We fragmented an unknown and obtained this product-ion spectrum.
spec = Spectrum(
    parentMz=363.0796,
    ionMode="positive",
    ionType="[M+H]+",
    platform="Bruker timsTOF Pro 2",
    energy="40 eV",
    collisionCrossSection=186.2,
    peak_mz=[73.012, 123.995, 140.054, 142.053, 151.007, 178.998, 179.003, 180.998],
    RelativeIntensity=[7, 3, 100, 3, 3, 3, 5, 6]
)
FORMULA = C15H15ClN6OS
SMILES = Cc1cnc(C(C)(C)NC(=O)c2ccc(-n3cnnn3)cc2Cl)s1
